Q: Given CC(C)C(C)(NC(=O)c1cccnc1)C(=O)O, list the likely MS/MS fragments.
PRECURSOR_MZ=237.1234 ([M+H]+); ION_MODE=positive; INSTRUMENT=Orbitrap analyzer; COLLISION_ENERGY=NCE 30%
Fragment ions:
strong: 191.118 [C11H15N2O+]. medium: 123.055 [C6H7N2O+] / 148.063 [C8H8N2O+] / 237.123 [C12H17N2O3+]. weak: 106.028 [C6H4NO+] / 108.044 [C6H6NO+] / 148.076 / 174.091 [C11H12NO+].
